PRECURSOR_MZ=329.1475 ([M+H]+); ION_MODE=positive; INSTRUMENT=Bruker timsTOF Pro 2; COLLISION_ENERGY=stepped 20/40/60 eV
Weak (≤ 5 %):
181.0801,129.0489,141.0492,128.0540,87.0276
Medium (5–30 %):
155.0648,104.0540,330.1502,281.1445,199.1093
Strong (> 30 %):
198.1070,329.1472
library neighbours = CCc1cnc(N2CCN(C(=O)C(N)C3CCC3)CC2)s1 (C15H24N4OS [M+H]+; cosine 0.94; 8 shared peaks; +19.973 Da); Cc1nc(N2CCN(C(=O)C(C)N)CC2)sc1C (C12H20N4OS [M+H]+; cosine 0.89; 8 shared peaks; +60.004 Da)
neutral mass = 328.1392
formula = C14H24N4OS2
neutral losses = CH4S (methanethiol) to 281.1445
smiles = CSCCC(N)C(=O)N1CCN(c2nc(C)c(C)s2)CC1
name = 2-amino-1-[4-(4,5-dimethyl-1,3-thiazol-2-yl)piperazin-1-yl]-4-(methylsulfanyl)butan-1-one
